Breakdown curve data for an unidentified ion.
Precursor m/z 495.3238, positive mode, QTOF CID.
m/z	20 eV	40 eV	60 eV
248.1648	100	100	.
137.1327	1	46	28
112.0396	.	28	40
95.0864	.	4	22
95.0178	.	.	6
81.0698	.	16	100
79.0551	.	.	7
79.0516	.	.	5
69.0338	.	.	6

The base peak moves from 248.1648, C15H22NO2+, at the lowest energy to 81.0698, C6H9+, at the highest.
{"adduct": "[2M+H]+", "fragments": "248.1648 C15H22NO2+; 137.1327 C10H17+; 112.0396 C5H6NO2+; 95.0864 C7H11+; 81.0698 C6H9+", "formula": "C15H21NO2", "smiles": "c1occc1C(=O)NC1CC2CCC1(C)C2(C)C"}
